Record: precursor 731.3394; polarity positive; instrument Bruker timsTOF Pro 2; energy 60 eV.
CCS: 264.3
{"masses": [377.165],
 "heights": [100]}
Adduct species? [2M+Na]+
Formula: C21H23FN2O2
Calculated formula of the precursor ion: C42H46F2N4NaO4+
Inferred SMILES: CC(C(=O)NC1CCN(C(=O)c2ccccc2)CC1)c1cccc(F)c1
